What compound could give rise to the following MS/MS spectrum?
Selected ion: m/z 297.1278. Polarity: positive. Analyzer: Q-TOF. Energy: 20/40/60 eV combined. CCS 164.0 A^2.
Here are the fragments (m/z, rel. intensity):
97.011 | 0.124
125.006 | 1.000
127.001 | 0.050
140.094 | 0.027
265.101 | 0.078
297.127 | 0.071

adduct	[M+H]+
neutral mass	296.1195
fragments	265.101 C13H17N2O2S+; 125.006 C6H5OS+; 97.011 C5H5S+
formula	C14H20N2O3S
rdbe	6
smiles	C1CCN(C(=O)c2cscc2C)CC(=O)N1CCOC
